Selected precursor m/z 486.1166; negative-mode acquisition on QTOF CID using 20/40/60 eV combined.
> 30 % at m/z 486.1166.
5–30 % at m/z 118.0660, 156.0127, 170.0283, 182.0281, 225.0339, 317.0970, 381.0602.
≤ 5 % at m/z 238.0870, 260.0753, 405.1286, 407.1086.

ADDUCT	[M-H]-
NEUTRAL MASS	487.1236
CANDIDATE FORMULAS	C23H25N3O5S2 (+0.6 ppm), C26H16F3N5O2 (-3.6 ppm), C13H23F6N7O2S2 (-4.1 ppm), C17H19F2N7O8 (-5.0 ppm), C25H19FN5O3P (+6.0 ppm); 383 CHNOPSFCl formulas within 10 ppm
FORMULA	C23H25N3O5S2
FRAGMENTS	317.0970 C16H17N2O3S-, 182.0281 C8H8NO2S-, 156.0127 C6H6NO2S-
RDBE	13
SMILES	C(C)(NC(=O)c1cc(S(=O)(=O)NCc2ccccc2)ccc1C)c1ccc(S(N)(=O)=O)cc1
